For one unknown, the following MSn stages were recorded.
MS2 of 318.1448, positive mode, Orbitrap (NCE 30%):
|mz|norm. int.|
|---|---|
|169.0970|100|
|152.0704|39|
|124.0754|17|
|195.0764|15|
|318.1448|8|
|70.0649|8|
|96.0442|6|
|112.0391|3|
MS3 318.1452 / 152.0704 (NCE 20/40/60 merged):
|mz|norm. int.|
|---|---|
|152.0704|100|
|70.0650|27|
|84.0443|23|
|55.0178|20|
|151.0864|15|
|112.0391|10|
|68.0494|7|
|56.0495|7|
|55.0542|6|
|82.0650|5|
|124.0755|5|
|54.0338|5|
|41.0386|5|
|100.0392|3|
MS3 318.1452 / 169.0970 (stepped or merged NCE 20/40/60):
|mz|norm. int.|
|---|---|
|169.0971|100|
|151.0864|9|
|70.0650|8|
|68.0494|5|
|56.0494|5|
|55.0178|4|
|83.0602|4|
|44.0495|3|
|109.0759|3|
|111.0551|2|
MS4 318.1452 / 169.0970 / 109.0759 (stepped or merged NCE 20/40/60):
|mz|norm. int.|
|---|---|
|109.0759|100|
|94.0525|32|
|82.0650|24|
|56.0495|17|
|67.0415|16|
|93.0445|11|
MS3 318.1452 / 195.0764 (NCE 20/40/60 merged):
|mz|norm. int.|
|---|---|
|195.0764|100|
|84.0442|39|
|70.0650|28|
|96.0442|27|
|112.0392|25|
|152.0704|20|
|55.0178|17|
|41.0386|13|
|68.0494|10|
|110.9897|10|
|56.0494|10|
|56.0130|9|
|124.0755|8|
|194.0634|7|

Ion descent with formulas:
C16H20N3O4+, minus C8H10N2O2 gives C8H10NO2+
C16H20N3O4+, minus C8H7NO2 gives C8H13N2O2+, minus C2H4O2 gives C6H9N2+
C16H20N3O4+, minus C7H9NO gives C9H11N2O3+
Which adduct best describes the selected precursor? [M+H]+. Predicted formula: C16H19N3O4. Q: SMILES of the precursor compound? O=C(Nc1ccc(OC)cc1)N1CC(CN2C(=O)CCC2=O)C1. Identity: 3-[(2,5-Dioxopyrrolidin-1-yl)methyl]-N-(4-methoxyphenyl)azetidine-1-carboxamide.
